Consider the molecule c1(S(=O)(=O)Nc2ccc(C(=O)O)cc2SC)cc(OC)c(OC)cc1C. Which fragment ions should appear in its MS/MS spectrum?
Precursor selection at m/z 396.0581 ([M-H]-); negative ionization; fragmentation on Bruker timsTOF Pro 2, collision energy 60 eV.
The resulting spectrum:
# m/z | INTENSITY | label
108.0219 | 0.502 | 
109.0288 | 0.282 | 
120.0217 | 0.397 | C7H4O2-
121.0286 | 0.319 | C7H5O2-
123.0145 | 0.292 | C6H5NS-
135.0451 | 0.649 | C8H7O2-
136.0163 | 0.710 | 
136.0527 | 0.487 | C8H8O2-
151.0400 | 1.000 | 
210.0562 | 0.856 | 
214.0319 | 0.305 | 
228.0124 | 0.407 | 
242.0277 | 0.753 | 
243.0352 | 0.662 | 
272.0014 | 0.432 | 
286.0185 | 0.345 | C14H8NO4S-
Collision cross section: 187.9
